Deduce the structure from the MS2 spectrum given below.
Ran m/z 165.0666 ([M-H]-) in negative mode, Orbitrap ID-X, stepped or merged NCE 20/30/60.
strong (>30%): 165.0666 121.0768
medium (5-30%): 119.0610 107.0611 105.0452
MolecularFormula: C8H10N2O2
Annotation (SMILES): C1CC1c1ccn(CC(=O)O)n1
